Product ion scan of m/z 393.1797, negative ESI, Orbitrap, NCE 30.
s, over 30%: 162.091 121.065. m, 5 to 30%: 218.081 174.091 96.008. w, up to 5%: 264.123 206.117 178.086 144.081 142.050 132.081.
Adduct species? [M-H]-. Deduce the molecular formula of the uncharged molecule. C23H26N2O4. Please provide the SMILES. CCOC(=O)C(Cc1c[nH]c2ccccc12)NC(=O)COc1ccc(CC)cc1.
